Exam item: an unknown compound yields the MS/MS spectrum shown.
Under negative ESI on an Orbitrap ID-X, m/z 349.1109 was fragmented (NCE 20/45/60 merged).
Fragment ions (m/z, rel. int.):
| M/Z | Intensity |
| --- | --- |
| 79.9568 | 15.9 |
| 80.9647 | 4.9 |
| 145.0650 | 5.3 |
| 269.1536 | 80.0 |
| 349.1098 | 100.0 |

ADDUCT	[M-H]-
NEUTRAL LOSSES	O3S (sulfur trioxide) to 269.1536
FORMULA	C18H22O5S
SMILES	CC12CCC3c4ccc(OS(=O)(=O)O)cc4CCC3C1CCC2=O
NAME	Estrone sulfate
